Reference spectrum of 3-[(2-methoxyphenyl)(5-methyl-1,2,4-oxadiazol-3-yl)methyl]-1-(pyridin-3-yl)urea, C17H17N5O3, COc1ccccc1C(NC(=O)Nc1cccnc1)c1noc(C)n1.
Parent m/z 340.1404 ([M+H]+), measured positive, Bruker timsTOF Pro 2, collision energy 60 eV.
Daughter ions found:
68.0501:23 77.0390:115[C6H5+] 78.0341:110[C5H4N+] 79.0547:68[C6H7+] 93.0452:54[C5H5N2+] 94.0295:37 95.0612:185[C5H7N2+] 104.0506:21[C7H6N+] 107.0500:243[C7H7O+] 121.0405:999[C6H5N2O+] 131.0499:21
CCS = 184.3
